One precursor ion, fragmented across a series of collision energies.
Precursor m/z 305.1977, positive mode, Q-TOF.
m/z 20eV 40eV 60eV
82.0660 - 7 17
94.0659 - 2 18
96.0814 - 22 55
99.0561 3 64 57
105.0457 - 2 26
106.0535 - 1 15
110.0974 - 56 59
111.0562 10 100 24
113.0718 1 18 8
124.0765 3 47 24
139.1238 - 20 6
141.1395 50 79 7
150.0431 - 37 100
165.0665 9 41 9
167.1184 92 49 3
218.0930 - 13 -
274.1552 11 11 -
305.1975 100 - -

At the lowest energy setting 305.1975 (C16H25N4O2+) is the base peak; at the highest, 150.0431 (C7H6N2O2+) is.
Adduct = [M+H]+
Formula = C16H24N4O2
Smiles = COc1ncc(C)cc1NC(=O)N1CCCC2CN(C)CC21
Name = (4aS,7aS)-N-(2-methoxy-5-methylpyridin-3-yl)-6-methyl-octahydro-1H-pyrrolo[3,4-b]pyridine-1-carboxamide
